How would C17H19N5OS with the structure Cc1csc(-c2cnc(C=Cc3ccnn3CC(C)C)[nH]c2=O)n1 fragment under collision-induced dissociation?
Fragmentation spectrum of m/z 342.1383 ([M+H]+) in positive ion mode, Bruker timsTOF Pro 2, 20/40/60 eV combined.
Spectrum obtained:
72.0037 / 2
112.0221 / 29
124.0220 / 3
139.0332 / 86
140.0313 / 6
167.0280 / 22
286.0762 / 13 "C13H12N5OS+"
342.1390 / 100 "C17H20N5OS+"
